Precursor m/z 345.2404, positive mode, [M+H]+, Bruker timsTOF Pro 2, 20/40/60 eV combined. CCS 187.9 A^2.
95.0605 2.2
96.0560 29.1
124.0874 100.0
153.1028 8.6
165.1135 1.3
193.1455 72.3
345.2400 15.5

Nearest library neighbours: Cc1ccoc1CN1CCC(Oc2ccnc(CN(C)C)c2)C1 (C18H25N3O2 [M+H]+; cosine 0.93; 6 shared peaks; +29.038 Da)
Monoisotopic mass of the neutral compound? 344.2325
Neutral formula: C18H28N6O
Ion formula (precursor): C18H29N6O+
Assign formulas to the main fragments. 193.1455 C10H17N4+; 153.1028 C8H13N2O+; 124.0874 C6H10N3+; 96.0560 C4H6N3+
Functional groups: tertiary amine, pyridine, pyrrolidine
Please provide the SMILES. c1(OC2CCN(Cc3nn(CC)nc3C)C2)ccnc(CN(C)C)c1
